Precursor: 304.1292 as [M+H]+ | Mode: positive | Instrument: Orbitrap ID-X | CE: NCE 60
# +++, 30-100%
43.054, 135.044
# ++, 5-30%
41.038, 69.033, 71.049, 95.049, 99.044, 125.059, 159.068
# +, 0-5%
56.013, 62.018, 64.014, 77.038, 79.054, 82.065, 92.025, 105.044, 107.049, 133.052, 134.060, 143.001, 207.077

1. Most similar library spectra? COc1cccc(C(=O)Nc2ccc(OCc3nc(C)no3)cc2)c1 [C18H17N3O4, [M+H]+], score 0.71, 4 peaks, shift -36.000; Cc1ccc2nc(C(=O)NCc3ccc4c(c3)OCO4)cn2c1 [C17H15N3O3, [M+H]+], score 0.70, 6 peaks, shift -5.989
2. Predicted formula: C15H17N3O4
3. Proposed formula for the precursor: C15H18N3O4+
4. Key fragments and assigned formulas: 99.044 C5H7O2+; 95.049 C6H7O+; 71.049 C4H7O+; 69.033 C4H5O+; 43.054 C3H7+; 41.038 C3H5+
5. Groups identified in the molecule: amide; methoxy; benzene ring
6. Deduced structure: COc1ccc(-c2nc(CNC(=O)C3CCOC3)no2)cc1
7. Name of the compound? N-{[5-(4-METHOXYPHENYL)-1,2,4-OXADIAZOL-3-YL]METHYL}OXOLANE-3-CARBOXAMIDE
